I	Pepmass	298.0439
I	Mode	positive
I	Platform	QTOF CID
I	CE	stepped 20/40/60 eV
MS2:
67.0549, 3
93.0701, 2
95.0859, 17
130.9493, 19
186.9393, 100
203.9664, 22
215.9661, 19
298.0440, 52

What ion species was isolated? [M+H-CH3OH]+
So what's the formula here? C14H20BrNO3
Assigned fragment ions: 215.9661 C7H7BrNO2+, 203.9664 C6H7BrNO2+, 186.9393 C6H4BrO2+
Structural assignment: COC1(CNC(=O)c2oc(Br)cc2C)CCCCC1
